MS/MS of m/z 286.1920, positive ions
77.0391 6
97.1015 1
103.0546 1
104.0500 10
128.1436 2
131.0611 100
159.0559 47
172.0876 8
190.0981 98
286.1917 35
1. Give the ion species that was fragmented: [M+H]+
2. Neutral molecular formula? C17H23N3O
3. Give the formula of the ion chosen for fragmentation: C17H24N3O+
4. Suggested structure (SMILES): CN(C(=O)Cc1n[nH]c2ccccc12)C1CCCCCC1
5. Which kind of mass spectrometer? Bruker timsTOF Pro 2
6. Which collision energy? stepped 20/40/60 eV
7. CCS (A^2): 171.8
